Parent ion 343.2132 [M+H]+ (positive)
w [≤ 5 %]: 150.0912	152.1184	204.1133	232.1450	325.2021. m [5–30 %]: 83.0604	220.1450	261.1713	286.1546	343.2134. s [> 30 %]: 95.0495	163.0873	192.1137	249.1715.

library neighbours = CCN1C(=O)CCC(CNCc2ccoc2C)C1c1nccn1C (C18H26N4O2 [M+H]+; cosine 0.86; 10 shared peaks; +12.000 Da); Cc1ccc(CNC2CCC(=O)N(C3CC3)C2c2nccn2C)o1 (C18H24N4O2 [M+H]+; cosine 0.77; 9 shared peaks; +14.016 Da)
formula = C19H26N4O2
smiles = C1(N2C(=O)CCC(CNCc3ccc(C)o3)C2c2nccn2C)CC1
instrument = Bruker timsTOF Pro 2
collision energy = 20 eV
ccs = 177.8
